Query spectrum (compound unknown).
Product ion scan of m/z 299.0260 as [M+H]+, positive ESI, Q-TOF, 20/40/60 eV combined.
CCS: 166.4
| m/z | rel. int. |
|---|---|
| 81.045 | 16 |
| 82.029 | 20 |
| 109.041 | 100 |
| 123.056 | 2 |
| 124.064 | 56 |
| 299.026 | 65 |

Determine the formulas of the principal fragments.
124.064 C6H8N2O+; 109.041 C5H5N2O+; 81.045 C4H5N2+
Annotate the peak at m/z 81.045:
C4H5N2+
Formula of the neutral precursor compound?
C12H11ClN2O3S
What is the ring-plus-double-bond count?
8
SMILES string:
c1cc(S(=O)(=O)Nc2ccc(OC)nc2)ccc1Cl
Compound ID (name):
4-chloro-N-(6-methoxypyridin-3-yl)benzene-1-sulfonamide
